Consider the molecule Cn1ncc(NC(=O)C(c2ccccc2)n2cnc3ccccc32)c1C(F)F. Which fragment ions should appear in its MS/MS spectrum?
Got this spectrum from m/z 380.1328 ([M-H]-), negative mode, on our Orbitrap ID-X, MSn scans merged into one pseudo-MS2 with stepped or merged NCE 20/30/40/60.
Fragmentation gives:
102.035 26 C7H4N-
117.046 18 C7H5N2-
129.046 62 C8H5N2-
147.056 11
205.077 15 C14H9N2-
206.085 8
207.093 100 C14H11N2-
380.133 8 C20H16F2N5O-
